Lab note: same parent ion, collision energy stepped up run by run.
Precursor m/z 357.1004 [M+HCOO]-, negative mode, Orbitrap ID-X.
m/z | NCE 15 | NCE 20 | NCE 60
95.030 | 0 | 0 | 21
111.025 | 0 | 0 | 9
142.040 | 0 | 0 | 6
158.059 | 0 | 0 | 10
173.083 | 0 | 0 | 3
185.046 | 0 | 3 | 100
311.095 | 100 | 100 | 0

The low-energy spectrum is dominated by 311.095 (C16H12FN4O2-), the high-energy spectrum by 185.046 (C9H5N4O-).
- Major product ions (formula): 311.095 C16H12FN4O2-; 185.046 C9H5N4O-; 95.030 C6H4F-
- What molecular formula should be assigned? C16H13FN4O2
- Suggested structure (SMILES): c1c(F)ccc(OC)c1C(=O)Nc1cccc(-c2ncn[nH]2)c1
